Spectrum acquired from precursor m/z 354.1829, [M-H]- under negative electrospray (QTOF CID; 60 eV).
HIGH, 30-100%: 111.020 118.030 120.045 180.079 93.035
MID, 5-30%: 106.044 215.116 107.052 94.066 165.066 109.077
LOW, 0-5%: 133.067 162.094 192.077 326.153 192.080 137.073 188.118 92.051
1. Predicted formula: C20H25N3O3
2. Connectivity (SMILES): O=C1NC(=O)C2(CCC(NC3CC4(CCC4)Oc4ccccc43)CC2)N1
